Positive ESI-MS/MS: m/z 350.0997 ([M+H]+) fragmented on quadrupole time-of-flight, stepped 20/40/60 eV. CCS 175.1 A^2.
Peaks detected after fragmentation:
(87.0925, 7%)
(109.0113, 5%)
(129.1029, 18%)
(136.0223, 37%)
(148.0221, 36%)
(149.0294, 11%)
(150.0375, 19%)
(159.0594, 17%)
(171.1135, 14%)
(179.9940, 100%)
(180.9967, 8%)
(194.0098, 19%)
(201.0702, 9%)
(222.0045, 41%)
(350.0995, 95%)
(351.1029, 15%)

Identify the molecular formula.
C16H19N3O2S2
Best-matching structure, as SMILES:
CC(=O)N1CCN(C(=O)CSCc2nc3ccccc3s2)CC1
